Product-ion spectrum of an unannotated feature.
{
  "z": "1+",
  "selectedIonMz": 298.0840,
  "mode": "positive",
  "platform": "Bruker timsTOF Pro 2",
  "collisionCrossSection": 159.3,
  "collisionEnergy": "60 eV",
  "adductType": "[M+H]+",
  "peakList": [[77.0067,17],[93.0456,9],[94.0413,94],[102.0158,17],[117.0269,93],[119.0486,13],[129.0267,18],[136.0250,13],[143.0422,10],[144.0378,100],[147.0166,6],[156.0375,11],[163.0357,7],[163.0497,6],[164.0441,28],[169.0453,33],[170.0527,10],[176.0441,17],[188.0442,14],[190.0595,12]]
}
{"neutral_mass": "297.0759", "precursor_ion": "C10H15F3N3O2S+", "fragments": "176.0441 C6H5F3N3+, 164.0441 C5H5F3N3+, 77.0067 C2H5OS+", "formula": "C10H14F3N3O2S", "rdbe": "4", "groups": "aniline nitrogen; pyrimidine; trifluoromethyl", "smiles": "CCS(=O)(=O)CC(C)Nc1nccc(C(F)(F)F)n1"}
